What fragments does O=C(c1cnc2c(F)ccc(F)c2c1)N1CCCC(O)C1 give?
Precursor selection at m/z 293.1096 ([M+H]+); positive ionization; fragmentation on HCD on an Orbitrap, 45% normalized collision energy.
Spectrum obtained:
large: 194.041
medium: 82.065	100.075	166.046	182.041
small: 192.025
